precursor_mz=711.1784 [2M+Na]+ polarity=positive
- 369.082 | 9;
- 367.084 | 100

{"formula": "C16H16N4O3S", "rdbe": "11", "instrument": "Bruker timsTOF Pro 2", "collision_energy": "20 eV", "ccs": "254.1"}
